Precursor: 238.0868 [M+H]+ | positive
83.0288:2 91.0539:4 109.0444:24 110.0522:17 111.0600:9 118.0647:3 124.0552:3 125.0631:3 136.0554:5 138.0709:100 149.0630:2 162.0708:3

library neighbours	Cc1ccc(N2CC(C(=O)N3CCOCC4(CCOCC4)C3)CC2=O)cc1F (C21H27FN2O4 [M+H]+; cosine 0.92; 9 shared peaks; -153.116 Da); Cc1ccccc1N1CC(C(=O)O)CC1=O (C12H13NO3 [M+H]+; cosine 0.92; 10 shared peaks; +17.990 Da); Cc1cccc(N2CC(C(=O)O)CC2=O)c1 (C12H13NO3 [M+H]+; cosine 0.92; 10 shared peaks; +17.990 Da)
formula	C12H12FNO3
fragments	138.0709 C8H9FN+, 110.0522 C7H7F+, 109.0444 C7H6F+
diagnostic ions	109.0444 = fluorobenzyl
smiles	Cc1cc(N2CC(C(=O)O)CC2=O)ccc1F
instrument	Orbitrap ID-X
collision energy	60% (normalized)
